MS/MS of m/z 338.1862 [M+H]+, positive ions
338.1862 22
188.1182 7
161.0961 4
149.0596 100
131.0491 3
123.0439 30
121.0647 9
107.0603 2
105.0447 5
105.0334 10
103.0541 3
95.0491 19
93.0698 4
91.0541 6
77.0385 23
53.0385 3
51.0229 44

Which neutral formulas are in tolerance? C20H23N3O2 (-0.3 ppm), C12H27N5O4S (+1.6 ppm), C14H29Cl2N5 (-3.2 ppm), C17H24FN3O3 (-3.7 ppm); 14 CHNOPSFCl formulas within 5 ppm. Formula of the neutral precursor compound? C20H23N3O2. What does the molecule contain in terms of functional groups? tertiary amine; benzene ring; pyridine; pyrrolidine. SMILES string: c1ccc(N2CC3CCN(Cc4ccc5c(c4)OCCO5)C3C2)nc1. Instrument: Orbitrap ID-X, MSn scans merged into one pseudo-MS2. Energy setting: merged NCE 20/30/40/60.
